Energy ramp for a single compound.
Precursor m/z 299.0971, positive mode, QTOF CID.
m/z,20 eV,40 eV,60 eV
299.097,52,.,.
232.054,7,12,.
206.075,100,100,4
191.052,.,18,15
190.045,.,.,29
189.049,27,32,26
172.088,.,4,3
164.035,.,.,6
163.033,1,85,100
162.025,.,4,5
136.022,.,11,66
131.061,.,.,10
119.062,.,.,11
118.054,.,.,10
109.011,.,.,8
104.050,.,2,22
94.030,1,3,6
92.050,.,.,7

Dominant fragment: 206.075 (C10H12N3S+) at low energy, 163.033 (C8H7N2S+) at high energy.
Which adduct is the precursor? [M+H]+. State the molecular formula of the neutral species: C15H14N4OS. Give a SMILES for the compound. CC(NC(=O)c1ccc[nH]1)c1nc(-c2cccnc2)cs1.
